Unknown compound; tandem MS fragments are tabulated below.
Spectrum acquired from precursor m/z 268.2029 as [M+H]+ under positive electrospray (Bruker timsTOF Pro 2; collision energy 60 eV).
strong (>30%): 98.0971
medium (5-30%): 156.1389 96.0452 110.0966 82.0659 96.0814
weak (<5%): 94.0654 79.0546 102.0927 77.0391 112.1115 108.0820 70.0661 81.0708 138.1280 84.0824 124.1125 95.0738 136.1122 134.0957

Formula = C14H25N3O2
Name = 1-[4-({[(3-methyl-1,2-oxazol-5-yl)methyl]amino}methyl)piperidin-1-yl]propan-2-ol
Smiles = Cc1cc(CNCC2CCN(CC(C)O)CC2)on1
